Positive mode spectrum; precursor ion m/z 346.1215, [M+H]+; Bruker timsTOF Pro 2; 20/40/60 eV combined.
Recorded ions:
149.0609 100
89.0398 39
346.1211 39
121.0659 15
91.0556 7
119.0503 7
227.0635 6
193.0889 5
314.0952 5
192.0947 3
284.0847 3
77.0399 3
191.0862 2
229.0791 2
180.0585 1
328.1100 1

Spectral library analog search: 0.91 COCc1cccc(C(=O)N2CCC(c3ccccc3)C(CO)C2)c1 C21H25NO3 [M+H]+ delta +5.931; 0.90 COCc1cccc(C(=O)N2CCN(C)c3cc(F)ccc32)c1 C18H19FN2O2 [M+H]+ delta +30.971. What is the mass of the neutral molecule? 345.1132. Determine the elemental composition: C19H20ClNO3. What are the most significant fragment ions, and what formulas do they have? 149.0609 C9H9O2+; 121.0659 C8H9O+; 119.0503 C8H7O+; 91.0556 C7H7+; 89.0398 C7H5+. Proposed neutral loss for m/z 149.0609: C10H12ClNO. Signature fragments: 91.0556 = benzyl/tropylium, 77.0399 = phenyl. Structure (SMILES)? COCc1cccc(C(=O)N2CCOC(c3cccc(Cl)c3)C2)c1.
